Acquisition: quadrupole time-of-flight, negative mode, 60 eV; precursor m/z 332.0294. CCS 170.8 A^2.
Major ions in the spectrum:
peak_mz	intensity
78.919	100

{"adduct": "[M-H]-", "formula": "C16H16BrNO2", "smiles": "Cc1cccc(C(=O)NC(CO)c2ccccc2)c1Br", "name": "2-bromo-N-(2-hydroxy-1-phenylethyl)-3-methylbenzamide"}
